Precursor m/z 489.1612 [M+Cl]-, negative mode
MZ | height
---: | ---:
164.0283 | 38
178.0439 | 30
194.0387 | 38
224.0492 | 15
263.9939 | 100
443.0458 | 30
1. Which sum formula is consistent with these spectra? C24H32ClFO5
2. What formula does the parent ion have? C24H32Cl2FO5-
3. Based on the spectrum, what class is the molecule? Steroids and steroid derivatives / Pregnane steroids
4. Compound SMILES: CC12CCC(=O)C=C1CCC1C3CC4OC(C)(C)OC4(C(=O)CCl)C3(C)CC(O)C12F
5. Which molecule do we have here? halcinonide
6. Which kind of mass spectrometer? Orbitrap ID-X
7. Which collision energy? NCE 30
